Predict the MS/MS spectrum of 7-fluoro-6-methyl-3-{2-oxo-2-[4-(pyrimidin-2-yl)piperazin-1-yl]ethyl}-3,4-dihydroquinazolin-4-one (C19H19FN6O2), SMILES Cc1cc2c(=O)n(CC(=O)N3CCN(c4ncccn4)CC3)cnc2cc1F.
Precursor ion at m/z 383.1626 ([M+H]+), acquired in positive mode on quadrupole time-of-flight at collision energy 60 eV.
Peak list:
> 30 %: 161.051 [C9H6FN2+]	162.035 [C9H5FNO+]
5–30 %: 122.072 [C6H8N3+]	134.041	191.062 [C10H8FN2O+]
≤ 5 %: 107.029	148.087 [C8H10N3+]	164.051
Collision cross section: 182.5
